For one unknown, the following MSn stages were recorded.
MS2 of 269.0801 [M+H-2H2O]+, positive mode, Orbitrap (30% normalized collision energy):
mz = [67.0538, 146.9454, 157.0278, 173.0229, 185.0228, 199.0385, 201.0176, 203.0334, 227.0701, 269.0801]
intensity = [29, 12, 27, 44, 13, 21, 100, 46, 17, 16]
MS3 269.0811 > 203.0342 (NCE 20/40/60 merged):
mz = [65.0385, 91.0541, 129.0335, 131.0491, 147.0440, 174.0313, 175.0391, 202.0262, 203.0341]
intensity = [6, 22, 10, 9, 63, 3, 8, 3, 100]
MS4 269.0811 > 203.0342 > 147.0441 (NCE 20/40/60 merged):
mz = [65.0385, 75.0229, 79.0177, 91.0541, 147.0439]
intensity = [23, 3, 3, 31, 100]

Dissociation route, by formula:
C16H13O4+ -(C5H6)-> C11H7O4+ -(C2O2)-> C9H7O2+
1. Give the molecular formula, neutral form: C16H16O6
2. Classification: Phenylpropanoids and polyketides > Coumarins and derivatives > Furanocoumarins
3. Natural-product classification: Shikimates and Phenylpropanoids / Coumarins
4. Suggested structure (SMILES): CC(C)(O)C(O)COc1c2occc2cc2ccc(=O)oc12
5. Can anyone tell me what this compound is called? Heraclenol
